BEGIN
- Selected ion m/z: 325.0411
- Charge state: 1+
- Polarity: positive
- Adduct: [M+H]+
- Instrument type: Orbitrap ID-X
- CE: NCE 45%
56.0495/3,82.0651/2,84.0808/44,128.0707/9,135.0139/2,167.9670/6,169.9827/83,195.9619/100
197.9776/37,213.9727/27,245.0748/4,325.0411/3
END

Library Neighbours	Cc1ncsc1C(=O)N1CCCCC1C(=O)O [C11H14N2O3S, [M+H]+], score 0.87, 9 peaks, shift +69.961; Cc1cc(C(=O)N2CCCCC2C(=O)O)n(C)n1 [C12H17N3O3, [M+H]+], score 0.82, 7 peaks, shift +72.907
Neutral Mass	324.0335
Formula	C14H13ClN2O3S
Fragments	197.9776 C8H5ClNOS+, 195.9619 C8H3ClNOS+, 169.9827 C7H5ClNS+, 128.0707 C6H10NO2+, 84.0808 C5H10N+
Diagnostic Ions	84.0808 = tetrahydropyridinium (piperidine type)
Smiles	O=C(O)C1CCCCN1C(=O)c1sc2ncccc2c1Cl
